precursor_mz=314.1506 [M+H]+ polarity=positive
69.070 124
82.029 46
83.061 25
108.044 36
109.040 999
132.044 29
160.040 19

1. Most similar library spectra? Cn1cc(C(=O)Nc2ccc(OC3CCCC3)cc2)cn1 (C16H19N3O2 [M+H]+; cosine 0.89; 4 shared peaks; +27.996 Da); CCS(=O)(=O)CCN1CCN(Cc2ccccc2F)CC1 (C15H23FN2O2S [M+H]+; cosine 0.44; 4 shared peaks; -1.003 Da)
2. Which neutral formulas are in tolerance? C17H19N3O3 (+2.2 ppm), C14H26ClF2NS (-3.0 ppm), C12H17F2N7O (-9.4 ppm), C15H18F3N3O (+10.0 ppm); 35 CHNOPSFCl formulas within 10 ppm
3. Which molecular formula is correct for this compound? C17H19N3O3
4. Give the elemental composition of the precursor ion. C17H20N3O3+
5. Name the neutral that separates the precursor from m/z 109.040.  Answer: C12H15NO2
6. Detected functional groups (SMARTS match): ester; amide; benzene ring; pyrazole
7. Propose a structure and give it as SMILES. Cn1cc(C(=O)Nc2ccc(OC(=O)C3CCCC3)cc2)cn1
8. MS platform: Bruker timsTOF Pro 2
9. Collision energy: 60 eV
10. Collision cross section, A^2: 185.5
